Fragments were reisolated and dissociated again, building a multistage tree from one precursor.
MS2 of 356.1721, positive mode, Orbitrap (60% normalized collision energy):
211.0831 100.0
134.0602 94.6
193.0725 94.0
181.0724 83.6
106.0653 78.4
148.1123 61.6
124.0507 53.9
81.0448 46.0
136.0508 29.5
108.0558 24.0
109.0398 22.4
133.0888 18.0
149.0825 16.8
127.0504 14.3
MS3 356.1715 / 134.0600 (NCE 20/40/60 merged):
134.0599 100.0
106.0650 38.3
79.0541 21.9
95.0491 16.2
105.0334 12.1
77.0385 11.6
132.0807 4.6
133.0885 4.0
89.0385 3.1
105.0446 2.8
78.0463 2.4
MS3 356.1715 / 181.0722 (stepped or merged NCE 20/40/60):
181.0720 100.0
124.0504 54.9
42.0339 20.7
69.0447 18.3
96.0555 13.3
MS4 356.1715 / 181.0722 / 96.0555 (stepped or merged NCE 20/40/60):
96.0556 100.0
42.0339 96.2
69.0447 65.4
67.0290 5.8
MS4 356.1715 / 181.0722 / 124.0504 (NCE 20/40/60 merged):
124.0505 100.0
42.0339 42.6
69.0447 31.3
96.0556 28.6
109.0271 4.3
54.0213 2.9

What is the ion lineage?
C18H22N5O3+, minus C10H14N4O2 gives C8H8NO+
C18H22N5O3+, minus C11H13NO gives C7H9N4O2+, minus C2H3NO gives C5H6N3O+
ADDUCT	[M+H]+
FORMULA	C18H21N5O3
CLASS	Imidazopyrimidines / Purines and purine derivatives
SMILES	n1(CC(=O)Nc2ccc(C(C)C)cc2)cnc2c1c(=O)n(C)c(=O)n2C
